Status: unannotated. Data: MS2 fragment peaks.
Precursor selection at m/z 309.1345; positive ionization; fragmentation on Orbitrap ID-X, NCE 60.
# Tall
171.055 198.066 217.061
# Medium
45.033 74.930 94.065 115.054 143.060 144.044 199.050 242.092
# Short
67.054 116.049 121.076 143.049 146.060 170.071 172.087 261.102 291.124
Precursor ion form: [M+H]+. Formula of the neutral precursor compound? C17H16N4O2. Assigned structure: O=C(NCCn1cccc1)c1[nH]nc2c1COc1ccccc1-2.
